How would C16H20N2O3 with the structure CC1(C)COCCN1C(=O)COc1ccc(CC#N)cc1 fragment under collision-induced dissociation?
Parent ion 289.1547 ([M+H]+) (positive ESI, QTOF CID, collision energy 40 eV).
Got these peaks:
85.053 100
89.040 7
91.055 20
116.050 62
118.066 17
144.056 12
146.061 90
190.086 7
Collision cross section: 177.7
